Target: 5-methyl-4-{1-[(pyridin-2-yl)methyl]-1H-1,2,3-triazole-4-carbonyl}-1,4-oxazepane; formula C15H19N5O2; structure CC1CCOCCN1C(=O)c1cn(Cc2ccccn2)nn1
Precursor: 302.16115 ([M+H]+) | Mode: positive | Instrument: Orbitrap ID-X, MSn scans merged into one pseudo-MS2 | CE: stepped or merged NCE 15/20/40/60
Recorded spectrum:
65.03851 (495) = C5H5+
80.04928 (41) = C5H6N+
92.04936 (145) = C6H6N+
93.05703 (97) = C6H7N+
110.05984 (756) = C6H8NO+
121.07590 (42)
131.06015 (48)
133.07588 (55)
159.05518 (999)
159.09141 (84)
161.07089 (138)
166.08624 (33)
274.15521 (77)
302.16110 (97) = C15H20N5O2+
